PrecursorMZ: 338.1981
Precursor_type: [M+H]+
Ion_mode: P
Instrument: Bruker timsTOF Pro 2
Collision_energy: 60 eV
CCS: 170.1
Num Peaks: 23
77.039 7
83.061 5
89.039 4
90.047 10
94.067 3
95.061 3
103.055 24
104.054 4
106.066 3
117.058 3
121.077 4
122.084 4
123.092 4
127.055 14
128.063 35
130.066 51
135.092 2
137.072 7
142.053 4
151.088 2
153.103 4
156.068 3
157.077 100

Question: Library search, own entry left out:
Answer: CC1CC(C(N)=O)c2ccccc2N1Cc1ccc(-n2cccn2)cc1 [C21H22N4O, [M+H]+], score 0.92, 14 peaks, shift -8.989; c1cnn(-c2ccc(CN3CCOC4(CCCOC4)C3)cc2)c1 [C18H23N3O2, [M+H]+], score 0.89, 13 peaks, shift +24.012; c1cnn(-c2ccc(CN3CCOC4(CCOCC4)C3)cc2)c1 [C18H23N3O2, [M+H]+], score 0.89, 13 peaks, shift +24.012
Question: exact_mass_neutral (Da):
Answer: 337.1903
Question: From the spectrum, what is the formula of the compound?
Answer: C19H23N5O
Question: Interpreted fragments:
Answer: 157.077 C10H9N2+; 130.066 C9H8N+; 128.063 C10H8+; 127.055 C10H7+; 103.055 C8H7+
Question: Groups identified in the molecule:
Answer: secondary amine; benzene ring; pyrazole
Question: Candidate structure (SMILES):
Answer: Cn1nccc1C1OCCC1CNCc1ccc(-n2cccn2)cc1
